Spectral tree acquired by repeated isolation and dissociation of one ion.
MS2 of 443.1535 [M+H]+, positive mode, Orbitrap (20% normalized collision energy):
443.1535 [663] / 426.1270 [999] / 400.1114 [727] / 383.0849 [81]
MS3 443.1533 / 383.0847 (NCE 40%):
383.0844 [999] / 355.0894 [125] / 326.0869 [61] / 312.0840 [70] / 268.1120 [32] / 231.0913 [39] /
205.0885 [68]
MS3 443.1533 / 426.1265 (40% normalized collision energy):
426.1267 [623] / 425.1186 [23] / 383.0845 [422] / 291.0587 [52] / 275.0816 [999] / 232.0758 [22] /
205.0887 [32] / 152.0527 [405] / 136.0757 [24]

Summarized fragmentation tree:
C25H23N4O2S+, minus C2H8N2 gives C23H15N2O2S+
C25H23N4O2S+, minus H3N gives C25H20N3O2S+
Give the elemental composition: C25H22N4O2S. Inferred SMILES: N1(C)CCc2c(sc(NC(=O)c3cc(-c4ccccc4)nc4ccccc34)c2C(N)=O)C1.
